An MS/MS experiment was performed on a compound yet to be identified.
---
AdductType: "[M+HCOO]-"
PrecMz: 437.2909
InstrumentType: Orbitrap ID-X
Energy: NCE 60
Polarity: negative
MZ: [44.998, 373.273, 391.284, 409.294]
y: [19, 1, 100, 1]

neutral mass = 392.2927
neutral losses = CH2O2 (formic acid from the adduct) to 391.284
formula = C24H40O4
rdbe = 5
class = Lipids and lipid-like molecules > Steroids and steroid derivatives > Bile acids, alcohols and derivatives
np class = Terpenoids / Steroids / Cholane steroids
smiles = C12CC(O)C3CC(O)CCC3(C)C1CCC1(C)C(C(C)CCC(=O)O)CCC21
name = Hyodeoxycholic acid
